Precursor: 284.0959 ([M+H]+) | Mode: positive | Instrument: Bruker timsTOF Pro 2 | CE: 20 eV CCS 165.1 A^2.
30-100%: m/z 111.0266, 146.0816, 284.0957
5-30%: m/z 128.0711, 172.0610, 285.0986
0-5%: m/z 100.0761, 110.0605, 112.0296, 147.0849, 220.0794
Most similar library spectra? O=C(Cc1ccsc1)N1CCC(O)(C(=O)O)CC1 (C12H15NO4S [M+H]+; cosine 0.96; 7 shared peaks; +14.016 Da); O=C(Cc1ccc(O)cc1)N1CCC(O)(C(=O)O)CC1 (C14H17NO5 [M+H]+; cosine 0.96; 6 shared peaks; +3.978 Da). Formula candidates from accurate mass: C13H17NO4S (+2.8 ppm), C11H19F2NOS2 (+3.6 ppm), C6H12ClF2N9 (+4.9 ppm), C11H14FN5OS (-6.0 ppm); 26 CHNOPSFCl formulas within 10 ppm. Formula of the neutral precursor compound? C13H17NO4S. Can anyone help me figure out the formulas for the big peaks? 172.0610 C7H10NO4+; 146.0816 C6H12NO3+; 128.0711 C6H10NO2+; 111.0266 C6H7S+; 110.0605 C6H8NO+. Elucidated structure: Cc1ccc(CC(=O)N2CCC(O)(C(=O)O)CC2)s1.
